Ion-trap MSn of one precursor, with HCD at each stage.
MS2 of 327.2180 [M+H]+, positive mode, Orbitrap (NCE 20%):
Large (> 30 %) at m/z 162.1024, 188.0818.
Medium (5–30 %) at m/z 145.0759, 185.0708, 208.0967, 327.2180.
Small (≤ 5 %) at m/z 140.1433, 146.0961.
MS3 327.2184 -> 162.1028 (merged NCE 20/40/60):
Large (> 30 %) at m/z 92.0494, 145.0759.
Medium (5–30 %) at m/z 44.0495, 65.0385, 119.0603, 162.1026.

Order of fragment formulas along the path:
C19H27N4O+ -(C10H15NO)-> C9H12N3+
FORMULA	C19H26N4O
SMILES	CC(NC(=O)NC1CCC2CCCC2C1)c1nc2ccccc2[nH]1
